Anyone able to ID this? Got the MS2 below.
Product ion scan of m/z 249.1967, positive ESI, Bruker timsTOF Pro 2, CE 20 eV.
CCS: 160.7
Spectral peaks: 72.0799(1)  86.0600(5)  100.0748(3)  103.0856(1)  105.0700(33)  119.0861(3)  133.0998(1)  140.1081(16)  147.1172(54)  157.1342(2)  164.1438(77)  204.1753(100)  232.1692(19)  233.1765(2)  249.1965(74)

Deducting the [M+H]+ adduct from the precursor gives 249.1967 - 1.0073 = 248.1894 Da.
Within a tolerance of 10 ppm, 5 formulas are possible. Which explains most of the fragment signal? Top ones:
C15H24N2O +2.3 ppm, 98%
C12H25FN2O2 -2.3 ppm, 34%
C8H21FN8 +8.5 ppm, 50%
Peak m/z 204.1753 is consistent with C14H22N+, a subformula of C15H24N2O but not of C8H21FN8.
Formula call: C15H24N2O | +2.3 ppm | RDBE 5
Explaining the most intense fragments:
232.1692 C15H22NO+, loss of ammonia (H3N)
204.1753 C14H22N+, loss of formamide (or NH3 + CO) (CH3NO)
164.1438 C11H18N+, loss of C4H7NO
147.1172 C11H15+, loss of C4H10N2O
140.1081 C8H14NO+, loss of C7H11N
Structural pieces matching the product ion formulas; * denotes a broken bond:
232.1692 *C(C)(C)C(=O)NCC(C)(C)c1ccccc1C
164.1438 *NCC(C)(C)c1ccccc1C
147.1172 *CC(C)(C)c1ccccc1C
140.1081 *C(C)(C)CNC(=O)C(*)(C)C
Everything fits Cc1ccccc1C(C)(C)CNC(=O)C(C)(C)N, a C15H24N2O molecule.
